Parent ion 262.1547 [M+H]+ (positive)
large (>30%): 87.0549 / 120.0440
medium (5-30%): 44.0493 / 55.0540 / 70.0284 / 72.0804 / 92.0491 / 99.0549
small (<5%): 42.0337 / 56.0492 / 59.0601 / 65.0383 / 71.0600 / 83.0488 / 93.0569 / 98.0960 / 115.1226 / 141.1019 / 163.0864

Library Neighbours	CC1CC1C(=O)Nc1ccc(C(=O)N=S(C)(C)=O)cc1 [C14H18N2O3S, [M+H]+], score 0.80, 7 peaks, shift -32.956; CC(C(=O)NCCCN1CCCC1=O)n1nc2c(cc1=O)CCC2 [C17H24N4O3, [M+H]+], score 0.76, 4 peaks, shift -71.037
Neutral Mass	261.1477
Formula	C14H19N3O2
Fragments	120.0440 C7H6NO+; 87.0549 C3H7N2O+; 55.0540 C4H7+
Smiles	CCCC1C(=O)NCCN1C(=O)Cc1ccncc1
Instrument	Orbitrap ID-X
Collision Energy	60% (normalized)
